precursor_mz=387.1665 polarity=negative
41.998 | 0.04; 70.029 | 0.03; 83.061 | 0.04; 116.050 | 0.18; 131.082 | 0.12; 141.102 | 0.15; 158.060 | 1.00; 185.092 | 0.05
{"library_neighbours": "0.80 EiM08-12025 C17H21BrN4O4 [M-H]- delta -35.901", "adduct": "[M-H]-", "formula": "C19H24N4O5", "fragments": "185.092 C8H13N2O3-, 141.102 C7H13N2O-, 131.082 C5H11N2O2-, 116.050 C8H6N-, 41.998 CNO-", "class": "Amino acids, peptides, and analogues", "smiles": "CC(=O)c1cn(CCC(=O)NC(CCCNC(N)=O)C(=O)O)c2ccccc12", "instrument": "Orbitrap ID-X", "collision_energy": "NCE 60"}
